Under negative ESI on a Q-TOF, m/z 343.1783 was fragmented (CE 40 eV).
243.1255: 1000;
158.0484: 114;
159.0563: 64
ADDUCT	[M-H]-
CANDIDATE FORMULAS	C13H27F3N4OS (-0.6 ppm), C18H24N4O3 (+2.1 ppm), C17H29ClN2O3 (-3.2 ppm); 43 CHNOPSFCl formulas within 10 ppm
FORMULA	C18H24N4O3
FRAGMENTS	243.1255 C13H15N4O-, 159.0563 C9H7N2O-, 158.0484 C9H6N2O-
RDBE	9
GROUPS	tertiary amine, carbamate, benzene ring, piperazine, pyrimidine
SMILES	CC(C)(C)OC(=O)N1CCN(Cc2nc3ccccc3c(=O)[nH]2)CC1
NAME	tert-butyl 4-[(4-oxo-3,4-dihydroquinazolin-2-yl)methyl]piperazine-1-carboxylate
